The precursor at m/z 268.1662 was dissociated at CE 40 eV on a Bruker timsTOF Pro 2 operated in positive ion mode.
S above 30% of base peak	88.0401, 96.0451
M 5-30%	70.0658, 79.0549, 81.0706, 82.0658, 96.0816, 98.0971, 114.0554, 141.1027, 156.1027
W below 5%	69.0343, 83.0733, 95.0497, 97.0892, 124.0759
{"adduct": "[M+H]+", "formula": "C13H21N3O3", "smiles": "COC1(C)CCN(C(=O)NCc2ncoc2C)CC1"}
